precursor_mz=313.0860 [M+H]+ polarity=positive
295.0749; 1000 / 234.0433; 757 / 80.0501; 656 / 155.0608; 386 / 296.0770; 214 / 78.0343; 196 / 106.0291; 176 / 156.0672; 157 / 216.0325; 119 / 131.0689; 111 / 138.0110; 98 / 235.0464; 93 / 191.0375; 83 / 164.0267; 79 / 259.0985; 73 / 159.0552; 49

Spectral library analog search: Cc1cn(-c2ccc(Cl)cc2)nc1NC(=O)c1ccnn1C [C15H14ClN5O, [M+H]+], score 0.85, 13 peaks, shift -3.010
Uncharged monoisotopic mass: 312.0778
Which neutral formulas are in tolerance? C12H14FN4O3P (-0.1 ppm), C7H15F3N2O8 (+2.2 ppm), C16H13ClN4O (+3.0 ppm); 67 CHNOPSFCl formulas within 10 ppm
Best-fit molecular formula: C16H13ClN4O
Formula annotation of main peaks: 295.0749 C16H12ClN4+, 234.0433 C11H9ClN3O+, 80.0501 C5H6N+
Which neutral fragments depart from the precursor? H2O (water) to 295.0749
Elucidated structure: Cc1cn(-c2ccccc2Cl)nc1NC(=O)c1cccnc1
Which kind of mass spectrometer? Bruker timsTOF Pro 2
Energy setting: 40 eV
CCS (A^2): 171.7
